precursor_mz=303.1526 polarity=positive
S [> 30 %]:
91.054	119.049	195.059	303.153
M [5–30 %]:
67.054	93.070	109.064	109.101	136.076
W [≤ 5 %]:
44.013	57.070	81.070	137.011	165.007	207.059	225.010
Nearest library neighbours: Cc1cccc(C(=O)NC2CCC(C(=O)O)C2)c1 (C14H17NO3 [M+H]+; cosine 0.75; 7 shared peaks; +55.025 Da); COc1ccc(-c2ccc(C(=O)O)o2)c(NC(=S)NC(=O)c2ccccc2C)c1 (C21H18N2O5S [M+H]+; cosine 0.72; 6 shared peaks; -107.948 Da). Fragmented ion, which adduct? [M+H]+. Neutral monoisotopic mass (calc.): 302.1453. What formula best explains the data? C17H22N2OS. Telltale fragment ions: 57.070 = butyl cation. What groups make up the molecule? amide; benzene ring. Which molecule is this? N-({[2-(1-cyclohexen-1-yl)ethyl]amino}carbonothioyl)-2-methylbenzamide. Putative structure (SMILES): Cc1ccccc1C(=O)NC(=S)NCCC1=CCCCC1. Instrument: Orbitrap ID-X. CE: merged NCE 20/30/60.
